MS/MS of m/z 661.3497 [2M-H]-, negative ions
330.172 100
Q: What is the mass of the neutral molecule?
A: 331.1784
Q: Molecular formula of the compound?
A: C19H25NO4
Q: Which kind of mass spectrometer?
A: Bruker timsTOF Pro 2
Q: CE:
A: 20 eV
Q: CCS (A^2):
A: 252.8
